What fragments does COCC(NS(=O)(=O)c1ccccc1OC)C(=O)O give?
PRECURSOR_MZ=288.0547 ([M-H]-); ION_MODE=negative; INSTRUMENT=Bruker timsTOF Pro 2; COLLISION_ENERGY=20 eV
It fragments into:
107.049:3[C7H7O-] 171.012:56[C7H7O3S-] 180.012:29[C8H6NO2S-] 186.023:5[C7H8NO3S-] 212.039:100[C9H10NO3S-] 288.054:20[C11H14NO6S-]
Ion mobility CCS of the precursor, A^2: 171.2
